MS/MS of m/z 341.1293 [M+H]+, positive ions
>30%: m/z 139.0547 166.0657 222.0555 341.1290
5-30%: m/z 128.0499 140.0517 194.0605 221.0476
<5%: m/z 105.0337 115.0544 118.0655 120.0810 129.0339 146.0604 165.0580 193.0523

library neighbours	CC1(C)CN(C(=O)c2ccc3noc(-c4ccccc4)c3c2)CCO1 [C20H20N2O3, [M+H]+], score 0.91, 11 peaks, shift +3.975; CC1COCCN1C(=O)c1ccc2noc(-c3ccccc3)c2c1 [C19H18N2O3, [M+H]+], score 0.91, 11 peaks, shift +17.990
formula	C22H16N2O2
fragments	222.0555 C14H8NO2+; 194.0605 C13H8NO+; 166.0657 C12H8N+
name	5-(2,3-dihydro-1H-indole-1-carbonyl)-3-phenyl-2,1-benzoxazole
smiles	O=C(c1ccc2noc(-c3ccccc3)c2c1)N1CCc2ccccc21
instrument	Bruker timsTOF Pro 2
collision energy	stepped 20/40/60 eV
ccs	184.2
